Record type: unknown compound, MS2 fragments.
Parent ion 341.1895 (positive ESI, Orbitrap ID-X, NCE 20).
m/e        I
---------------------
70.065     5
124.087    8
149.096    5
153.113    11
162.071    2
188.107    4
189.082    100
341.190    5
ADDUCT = [M+H]+
FORMULA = C18H21FN6
GROUPS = tertiary amine, benzene ring, imidazole, aryl fluoride
SMILES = CCn1nc(C)c(CN2CCc3[nH]cnc3C2c2ccc(F)cc2)n1
